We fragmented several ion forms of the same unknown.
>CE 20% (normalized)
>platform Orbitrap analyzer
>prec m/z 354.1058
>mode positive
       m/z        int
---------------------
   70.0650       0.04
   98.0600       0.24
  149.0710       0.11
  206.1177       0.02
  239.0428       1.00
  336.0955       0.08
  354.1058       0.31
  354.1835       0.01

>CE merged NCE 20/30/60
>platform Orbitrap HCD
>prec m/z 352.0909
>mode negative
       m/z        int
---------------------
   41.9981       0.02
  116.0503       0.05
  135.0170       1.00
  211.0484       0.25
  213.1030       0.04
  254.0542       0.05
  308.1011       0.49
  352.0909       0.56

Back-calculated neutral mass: 353.0985 from 354.1058 as [M+H]+; 353.0982 from 352.0909 as [M-H]-.
formula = C16H14F3N3O3
fragments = from the [M+H]+ precursor, 336.0955 C16H13F3N3O2+; 239.0428 C11H6F3N2O+; 98.0600 C5H8NO+; 70.0650 C4H8N+
smiles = c1ccc(C(=O)N2CCC(C(=O)O)C2)cc1-n1ccc(C(F)(F)F)n1
